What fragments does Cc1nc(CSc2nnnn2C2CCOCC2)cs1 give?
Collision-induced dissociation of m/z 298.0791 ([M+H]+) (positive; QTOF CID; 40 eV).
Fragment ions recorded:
70.996	395
76.952	240
100.022	182
102.968	714
112.022	999
143.994	639
157.002	36
